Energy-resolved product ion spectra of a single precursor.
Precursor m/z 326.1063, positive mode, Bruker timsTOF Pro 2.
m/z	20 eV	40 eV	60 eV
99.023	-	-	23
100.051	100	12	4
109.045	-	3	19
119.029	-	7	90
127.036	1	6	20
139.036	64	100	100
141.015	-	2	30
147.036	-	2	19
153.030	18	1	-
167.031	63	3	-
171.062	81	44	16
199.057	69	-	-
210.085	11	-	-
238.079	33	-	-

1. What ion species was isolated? [M+H]+
2. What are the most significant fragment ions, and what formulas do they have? 199.057 C10H9F2O2+; 171.062 C9H9F2O+; 167.031 C9H5F2O+; 139.036 C8H5F2+; 119.029 C8H4F+; 109.045 C7H6F+
3. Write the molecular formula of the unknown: C13H13F2N5O3
4. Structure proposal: COC(=O)C(C)(NC(=O)Cn1cnnn1)c1cc(F)ccc1F
